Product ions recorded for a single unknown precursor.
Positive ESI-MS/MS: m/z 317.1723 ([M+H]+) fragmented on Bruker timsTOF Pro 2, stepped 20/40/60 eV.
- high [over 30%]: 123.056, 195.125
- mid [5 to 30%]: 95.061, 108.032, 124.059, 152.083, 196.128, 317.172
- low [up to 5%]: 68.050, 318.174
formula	C15H20N6O2
groups	amide, methoxy, aniline nitrogen, piperazine, pyrazole, pyrimidine
smiles	CCc1[nH]ncc1C(=O)N1CCN(c2nccc(OC)n2)CC1
